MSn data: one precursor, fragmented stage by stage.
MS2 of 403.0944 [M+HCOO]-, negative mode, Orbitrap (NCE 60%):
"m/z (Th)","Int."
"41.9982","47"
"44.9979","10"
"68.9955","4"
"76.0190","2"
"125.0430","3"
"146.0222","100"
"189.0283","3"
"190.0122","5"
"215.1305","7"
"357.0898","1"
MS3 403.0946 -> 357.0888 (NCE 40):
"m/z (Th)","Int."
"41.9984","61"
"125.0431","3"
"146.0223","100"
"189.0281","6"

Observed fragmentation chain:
C17H18F3N2O4S- -(CH2O2)-> C16H16F3N2O2S-
- Formula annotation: C16H17F3N2O2S
- Structure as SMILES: s1cccc1C(CCO)CCNC(=O)c1ccc(C(F)(F)F)nc1
